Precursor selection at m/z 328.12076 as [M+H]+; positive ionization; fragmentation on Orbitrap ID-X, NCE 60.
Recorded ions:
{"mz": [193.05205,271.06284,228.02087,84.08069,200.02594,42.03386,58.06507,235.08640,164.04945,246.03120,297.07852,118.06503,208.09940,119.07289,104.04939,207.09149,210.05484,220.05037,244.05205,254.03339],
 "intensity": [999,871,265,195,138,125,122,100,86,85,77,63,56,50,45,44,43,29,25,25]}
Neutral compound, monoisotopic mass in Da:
327.1138
Identify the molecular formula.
C18H18ClN3O
State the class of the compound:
Benzoxazepines / Dibenzoxazepines
Putative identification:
loxapine
What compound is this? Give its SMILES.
CN1CCN(C2=Nc3ccccc3Oc3ccc(Cl)cc32)CC1
